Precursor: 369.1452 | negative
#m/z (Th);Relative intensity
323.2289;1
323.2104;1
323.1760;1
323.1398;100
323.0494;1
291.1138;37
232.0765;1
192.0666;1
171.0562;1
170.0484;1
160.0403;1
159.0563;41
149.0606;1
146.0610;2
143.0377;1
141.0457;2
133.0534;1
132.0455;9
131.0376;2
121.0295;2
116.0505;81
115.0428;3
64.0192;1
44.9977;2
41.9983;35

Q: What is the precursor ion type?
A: [M+HCOO]-
Q: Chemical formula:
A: C19H20N2O3
Q: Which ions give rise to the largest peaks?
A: 323.1398 C19H19N2O3-; 159.0563 C9H7N2O-; 116.0505 C8H6N-
Q: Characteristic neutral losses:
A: CH2O2 (formic acid from the adduct) to 323.1398
Q: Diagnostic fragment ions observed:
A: 41.9983 = cyanate
Q: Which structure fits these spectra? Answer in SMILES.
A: COc1cccc(C(CNC(=O)c2cc3ccccc3[nH]2)OC)c1
Q: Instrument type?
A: Orbitrap ID-X, MSn scans merged into one pseudo-MS2
Q: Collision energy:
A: merged NCE 15/20/40/60
